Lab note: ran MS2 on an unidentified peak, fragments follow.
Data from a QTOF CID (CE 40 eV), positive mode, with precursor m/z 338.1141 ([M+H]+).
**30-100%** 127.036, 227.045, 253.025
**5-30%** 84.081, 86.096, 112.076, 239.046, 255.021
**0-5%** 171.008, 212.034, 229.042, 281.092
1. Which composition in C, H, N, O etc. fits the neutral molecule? C16H17F2N3OS
2. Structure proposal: CN(CC1CC1)C(=O)Nc1ncc(Cc2c(F)cccc2F)s1
